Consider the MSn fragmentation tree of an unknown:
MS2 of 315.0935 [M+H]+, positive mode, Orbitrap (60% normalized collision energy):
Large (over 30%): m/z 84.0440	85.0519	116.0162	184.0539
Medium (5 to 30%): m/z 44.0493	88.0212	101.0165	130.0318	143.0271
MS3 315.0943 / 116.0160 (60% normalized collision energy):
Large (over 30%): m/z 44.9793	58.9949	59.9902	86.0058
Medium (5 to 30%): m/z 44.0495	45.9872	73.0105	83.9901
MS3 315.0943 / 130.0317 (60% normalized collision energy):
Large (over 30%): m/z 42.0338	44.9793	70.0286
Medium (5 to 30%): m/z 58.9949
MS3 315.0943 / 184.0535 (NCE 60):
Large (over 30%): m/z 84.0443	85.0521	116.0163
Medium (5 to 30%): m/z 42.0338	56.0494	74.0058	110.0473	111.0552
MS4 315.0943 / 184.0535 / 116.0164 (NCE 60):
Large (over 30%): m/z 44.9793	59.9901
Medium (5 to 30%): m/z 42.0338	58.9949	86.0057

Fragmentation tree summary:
C12H19N4O2S2+, minus C8H13N3OS gives C4H6NOS+
C12H19N4O2S2+, minus C7H11N3OS gives C5H8NOS+
C12H19N4O2S2+, minus C5H9NOS gives C7H10N3OS+, minus C3H4N2 gives C4H6NOS+
Empirical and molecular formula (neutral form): C12H18N4O2S2
Which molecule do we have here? 4-(3-methyl-1,2,4-thiadiazol-5-yl)-2-(thiomorpholine-4-carbonyl)morpholine
Putative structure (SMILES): Cc1nsc(N2CCOC(C(=O)N3CCSCC3)C2)n1
